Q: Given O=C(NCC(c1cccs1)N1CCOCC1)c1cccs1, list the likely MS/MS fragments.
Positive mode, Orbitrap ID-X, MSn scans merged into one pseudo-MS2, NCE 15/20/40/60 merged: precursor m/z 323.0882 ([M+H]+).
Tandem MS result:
{82.9949, 0.06}
{110.9898, 1.00}
{152.0164, 0.05}
{218.9934, 0.04}
{236.0198, 0.44}
{323.0880, 0.05}
